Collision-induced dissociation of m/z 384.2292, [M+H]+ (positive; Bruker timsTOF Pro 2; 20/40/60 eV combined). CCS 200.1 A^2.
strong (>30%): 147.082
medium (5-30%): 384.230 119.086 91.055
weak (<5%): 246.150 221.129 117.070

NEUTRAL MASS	383.2209
FRAGMENTS	147.082 C10H11O+, 119.086 C9H11+, 91.055 C7H7+
DIAGNOSTIC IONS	91.055 = benzyl/tropylium
FORMULA	C22H29N3O3
RDBE	10
SMILES	CCCc1ccc(C(=O)NC2(c3nc(C4CCCC4)no3)CCOCC2)cc1
NAME	N-[4-(3-cyclopentyl-1,2,4-oxadiazol-5-yl)oxan-4-yl]-4-propylbenzamide
